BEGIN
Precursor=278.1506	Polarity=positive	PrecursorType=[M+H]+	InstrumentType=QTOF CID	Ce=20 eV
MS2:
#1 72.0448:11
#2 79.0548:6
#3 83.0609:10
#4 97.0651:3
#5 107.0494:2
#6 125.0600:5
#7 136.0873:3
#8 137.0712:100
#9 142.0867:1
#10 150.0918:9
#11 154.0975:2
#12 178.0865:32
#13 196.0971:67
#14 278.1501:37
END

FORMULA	C14H19N3O3
SMILES	Cc1cnn(CCC(=O)NC2CC(C(=O)O)C3CC23)c1
